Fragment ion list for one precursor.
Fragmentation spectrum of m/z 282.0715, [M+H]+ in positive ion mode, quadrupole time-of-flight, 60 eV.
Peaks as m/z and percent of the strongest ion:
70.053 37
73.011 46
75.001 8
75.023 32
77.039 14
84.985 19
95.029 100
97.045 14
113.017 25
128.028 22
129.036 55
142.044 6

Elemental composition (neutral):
C12H12FN3O2S
Structure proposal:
O(CC(=O)Nc1nnc(CC)s1)c1ccc(F)cc1
